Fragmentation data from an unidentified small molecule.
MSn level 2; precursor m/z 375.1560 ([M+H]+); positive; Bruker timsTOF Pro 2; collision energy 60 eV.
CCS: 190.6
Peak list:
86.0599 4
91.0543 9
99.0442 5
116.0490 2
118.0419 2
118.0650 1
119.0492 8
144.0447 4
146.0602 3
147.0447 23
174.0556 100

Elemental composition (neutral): C19H22N2O6
Structure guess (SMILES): COC(=O)CC1CN(C(=O)CCN2C(=O)c3ccc(C)cc3C2=O)CCO1
